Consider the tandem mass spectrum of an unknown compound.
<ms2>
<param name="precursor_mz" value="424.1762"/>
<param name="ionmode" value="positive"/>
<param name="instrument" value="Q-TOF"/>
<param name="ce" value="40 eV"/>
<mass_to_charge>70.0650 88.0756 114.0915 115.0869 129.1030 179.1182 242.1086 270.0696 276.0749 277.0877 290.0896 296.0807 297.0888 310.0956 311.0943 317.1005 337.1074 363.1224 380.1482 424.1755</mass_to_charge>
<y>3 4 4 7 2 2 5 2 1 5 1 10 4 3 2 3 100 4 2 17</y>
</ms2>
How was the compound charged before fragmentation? [M+H]+
Deduce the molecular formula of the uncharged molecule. C20H21F4N5O
Groups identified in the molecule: alcohol; tertiary amine; benzene ring; piperazine; pyrazole; pyrimidine; trifluoromethyl
Structure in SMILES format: Cc1cc(N2CCN(CCO)CC2)n2nc(C(F)(F)F)c(-c3ccc(F)cc3)c2n1
